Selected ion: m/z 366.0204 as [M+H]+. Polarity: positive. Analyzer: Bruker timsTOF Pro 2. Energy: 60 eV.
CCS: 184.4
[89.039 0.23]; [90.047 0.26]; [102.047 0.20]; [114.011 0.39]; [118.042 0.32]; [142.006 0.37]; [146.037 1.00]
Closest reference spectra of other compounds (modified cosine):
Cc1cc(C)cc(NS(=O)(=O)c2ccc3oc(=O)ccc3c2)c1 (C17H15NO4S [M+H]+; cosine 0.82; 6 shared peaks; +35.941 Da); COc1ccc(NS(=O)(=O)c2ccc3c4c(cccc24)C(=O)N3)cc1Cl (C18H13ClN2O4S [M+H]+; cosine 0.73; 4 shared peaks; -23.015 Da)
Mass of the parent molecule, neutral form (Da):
365.0125
Which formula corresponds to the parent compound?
C16H12ClNO5S
Annotated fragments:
142.006 C6H5ClNO+; 114.011 C5H5ClN+; 102.047 C8H6+; 90.047 C7H6+; 89.039 C7H5+
Elucidated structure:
c12ccc(=O)oc1ccc(S(=O)(=O)Nc1cc(Cl)ccc1OC)c2
